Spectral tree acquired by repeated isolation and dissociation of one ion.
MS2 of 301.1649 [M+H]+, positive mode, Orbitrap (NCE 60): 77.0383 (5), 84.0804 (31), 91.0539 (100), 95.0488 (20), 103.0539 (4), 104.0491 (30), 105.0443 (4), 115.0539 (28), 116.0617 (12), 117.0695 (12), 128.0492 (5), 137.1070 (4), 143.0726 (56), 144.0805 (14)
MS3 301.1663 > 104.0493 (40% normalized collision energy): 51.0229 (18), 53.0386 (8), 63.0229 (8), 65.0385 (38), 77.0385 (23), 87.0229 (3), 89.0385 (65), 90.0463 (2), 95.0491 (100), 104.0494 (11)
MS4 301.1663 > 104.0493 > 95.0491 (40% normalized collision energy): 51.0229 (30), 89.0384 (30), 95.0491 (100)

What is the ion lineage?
C16H21N4O2+ -(C9H15N3O2)-> C7H6N+
formula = C16H20N4O2
smiles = O=C(O)C1CCCCN1Cc1cn(Cc2ccccc2)nn1
